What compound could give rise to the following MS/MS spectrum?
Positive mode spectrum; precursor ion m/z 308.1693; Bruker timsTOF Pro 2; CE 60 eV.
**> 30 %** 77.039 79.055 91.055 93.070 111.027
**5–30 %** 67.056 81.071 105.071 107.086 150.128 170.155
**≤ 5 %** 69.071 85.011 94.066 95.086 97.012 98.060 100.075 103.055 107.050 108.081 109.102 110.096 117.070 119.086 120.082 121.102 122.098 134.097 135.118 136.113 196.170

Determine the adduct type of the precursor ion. [M+H]+
What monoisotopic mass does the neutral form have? 307.1606
Can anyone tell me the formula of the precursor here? C17H26NO2S+
For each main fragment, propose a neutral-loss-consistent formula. 111.027 C6H7S+; 91.055 C7H7+; 77.039 C6H5+
Proposed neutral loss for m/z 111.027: C11H19NO2
Elemental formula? C17H25NO2S
What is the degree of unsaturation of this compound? 6
Putative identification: 1-{9-hydroxy-3-azaspiro[5.5]undecan-3-yl}-2-(thiophen-3-yl)propan-1-one
Candidate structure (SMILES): C1CN(C(=O)C(C)c2ccsc2)CCC12CCC(O)CC2
